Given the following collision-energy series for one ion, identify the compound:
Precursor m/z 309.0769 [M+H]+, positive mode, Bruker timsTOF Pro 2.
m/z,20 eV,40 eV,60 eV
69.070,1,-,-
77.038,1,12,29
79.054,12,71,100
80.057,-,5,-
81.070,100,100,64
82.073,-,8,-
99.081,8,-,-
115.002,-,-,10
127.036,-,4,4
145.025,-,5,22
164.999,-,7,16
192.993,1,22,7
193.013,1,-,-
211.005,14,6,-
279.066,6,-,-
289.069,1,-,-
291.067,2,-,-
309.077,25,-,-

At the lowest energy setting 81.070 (C6H9+) is the base peak; at the highest, 79.054 (C6H7+) is.
- Molecular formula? C13H15F3O3S
- 2D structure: O=S(=O)(CC1CCCCO1)c1cccc(C(F)(F)F)c1
